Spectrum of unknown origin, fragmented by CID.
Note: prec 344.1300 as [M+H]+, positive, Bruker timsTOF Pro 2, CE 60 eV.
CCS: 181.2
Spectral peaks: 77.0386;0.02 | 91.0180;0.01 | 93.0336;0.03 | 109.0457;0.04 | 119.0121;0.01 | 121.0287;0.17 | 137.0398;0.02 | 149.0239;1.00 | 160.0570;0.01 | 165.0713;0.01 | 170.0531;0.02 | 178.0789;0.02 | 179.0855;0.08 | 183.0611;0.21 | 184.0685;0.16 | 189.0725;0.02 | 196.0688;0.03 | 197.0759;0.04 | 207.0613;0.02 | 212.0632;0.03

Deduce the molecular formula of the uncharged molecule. C19H18FNO4. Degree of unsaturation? 11. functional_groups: amide; benzene ring; morpholine; aryl fluoride. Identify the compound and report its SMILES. N1(C(=O)c2cccc3c2OCO3)CCOC(c2ccc(F)c(C)c2)C1.
